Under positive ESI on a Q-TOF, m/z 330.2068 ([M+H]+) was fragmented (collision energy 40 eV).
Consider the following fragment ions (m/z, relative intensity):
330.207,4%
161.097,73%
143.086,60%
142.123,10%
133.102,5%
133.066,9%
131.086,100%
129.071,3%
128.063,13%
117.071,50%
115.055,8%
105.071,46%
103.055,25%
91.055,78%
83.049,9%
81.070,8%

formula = C20H27NO3
name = 9-(4-phenyloxane-4-carbonyl)-6-oxa-9-azaspiro[4.5]decane
smiles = O=C(N1CCOC2(CCCC2)C1)C1(c2ccccc2)CCOCC1
